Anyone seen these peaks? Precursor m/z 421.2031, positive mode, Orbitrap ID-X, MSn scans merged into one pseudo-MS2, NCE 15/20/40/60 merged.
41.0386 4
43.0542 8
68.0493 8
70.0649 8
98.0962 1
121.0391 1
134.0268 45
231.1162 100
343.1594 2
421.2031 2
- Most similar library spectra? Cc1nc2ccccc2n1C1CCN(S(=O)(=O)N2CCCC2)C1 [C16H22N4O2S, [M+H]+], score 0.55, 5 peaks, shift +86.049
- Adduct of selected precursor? [M+H]+
- So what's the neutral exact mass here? 420.1944
- Candidate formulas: C16H27ClF2N8O (-1.5 ppm), C27H32S2 (+3.0 ppm), C19H28N6O3S (+3.5 ppm); 62 CHNOPSFCl formulas within 5 ppm
- What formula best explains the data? C19H28N6O3S
- Major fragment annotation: 231.1162 C10H19N2O2S+; 134.0268 C4H8NO2S+; 70.0649 C4H8N+
- Molecular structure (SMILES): C1CN(S(=O)(=O)N2CCCC2)CCC1COc1cc(-n2nc(C)cc2C)ncn1
